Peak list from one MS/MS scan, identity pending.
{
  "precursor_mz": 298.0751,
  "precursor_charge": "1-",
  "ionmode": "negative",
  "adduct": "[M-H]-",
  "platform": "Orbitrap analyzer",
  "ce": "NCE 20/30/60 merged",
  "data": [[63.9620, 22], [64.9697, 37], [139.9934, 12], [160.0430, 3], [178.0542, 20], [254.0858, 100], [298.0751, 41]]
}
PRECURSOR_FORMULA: C13H16NO5S-. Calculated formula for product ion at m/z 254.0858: C12H16NO3S-. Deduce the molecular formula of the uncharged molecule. C13H17NO5S. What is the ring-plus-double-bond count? 6. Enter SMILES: O=C(O)c1ccc(S(=O)(=O)NCC2CCOCC2)cc1.
